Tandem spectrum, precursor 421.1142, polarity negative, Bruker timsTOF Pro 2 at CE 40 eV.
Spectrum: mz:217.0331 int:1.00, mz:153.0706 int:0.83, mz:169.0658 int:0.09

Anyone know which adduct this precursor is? [M-H]-
What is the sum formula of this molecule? C22H19FN4O2S
Canonical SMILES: Cc1c(NS(=O)(=O)c2cccc(-c3ccccc3)c2)nnn1Cc1cccc(F)c1
